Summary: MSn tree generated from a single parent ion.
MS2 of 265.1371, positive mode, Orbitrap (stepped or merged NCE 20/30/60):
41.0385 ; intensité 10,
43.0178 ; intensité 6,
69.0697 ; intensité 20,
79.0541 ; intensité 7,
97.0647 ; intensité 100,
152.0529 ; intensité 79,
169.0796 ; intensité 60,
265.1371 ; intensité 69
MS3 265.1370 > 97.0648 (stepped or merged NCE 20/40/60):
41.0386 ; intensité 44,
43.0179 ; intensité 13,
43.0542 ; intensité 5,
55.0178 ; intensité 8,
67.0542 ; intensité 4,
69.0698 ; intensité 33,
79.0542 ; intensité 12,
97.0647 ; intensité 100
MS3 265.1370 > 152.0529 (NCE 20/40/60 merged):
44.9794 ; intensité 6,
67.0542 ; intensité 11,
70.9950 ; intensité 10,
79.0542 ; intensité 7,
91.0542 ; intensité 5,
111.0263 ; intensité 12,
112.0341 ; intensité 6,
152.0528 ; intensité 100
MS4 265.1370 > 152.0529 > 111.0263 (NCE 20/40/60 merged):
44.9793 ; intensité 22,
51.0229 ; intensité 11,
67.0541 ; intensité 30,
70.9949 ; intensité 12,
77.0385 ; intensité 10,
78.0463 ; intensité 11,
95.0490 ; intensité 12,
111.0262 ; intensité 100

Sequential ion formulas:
C14H21N2OS+ -(C8H12N2S)-> C6H9O+
C14H21N2OS+ -(C6H11NO)-> C8H10NS+ -(C2H3N)-> C6H7S+
ADDUCT: [M+H]+
FORMULA: C14H20N2OS
SMILES: CC1(C)CC1C(=O)NCc1nc2c(s1)CCCC2
